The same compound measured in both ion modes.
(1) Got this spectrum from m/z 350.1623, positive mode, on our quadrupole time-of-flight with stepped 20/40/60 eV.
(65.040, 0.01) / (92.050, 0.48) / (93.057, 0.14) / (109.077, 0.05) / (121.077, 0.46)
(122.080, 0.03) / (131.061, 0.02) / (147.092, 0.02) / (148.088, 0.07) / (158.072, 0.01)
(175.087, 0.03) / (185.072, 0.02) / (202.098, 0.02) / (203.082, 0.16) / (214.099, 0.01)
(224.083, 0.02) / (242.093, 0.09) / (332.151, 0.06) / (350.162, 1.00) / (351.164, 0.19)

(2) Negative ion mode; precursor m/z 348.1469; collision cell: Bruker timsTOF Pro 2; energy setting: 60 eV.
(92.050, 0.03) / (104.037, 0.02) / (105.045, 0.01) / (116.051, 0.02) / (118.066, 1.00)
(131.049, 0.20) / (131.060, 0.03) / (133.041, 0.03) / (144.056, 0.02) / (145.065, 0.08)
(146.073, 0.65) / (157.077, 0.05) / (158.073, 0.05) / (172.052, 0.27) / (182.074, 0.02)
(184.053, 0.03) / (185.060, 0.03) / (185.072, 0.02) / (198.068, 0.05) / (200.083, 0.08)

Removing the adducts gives 349.1550 from 350.1623 as [M+H]+; 349.1542 from 348.1469 as [M-H]-.
Question: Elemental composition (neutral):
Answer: C19H19N5O2
Question: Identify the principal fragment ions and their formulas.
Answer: from the [M-H]- precursor, 200.083 C11H10N3O-, 198.068 C11H8N3O-, 172.052 C9H6N3O-, 146.073 C8H8N3-, 118.066 C8H8N-
Question: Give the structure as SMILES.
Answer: Cc1n[nH]c2cc(NC(=O)C3CC(=O)N(Cc4ccccn4)C3)ccc12
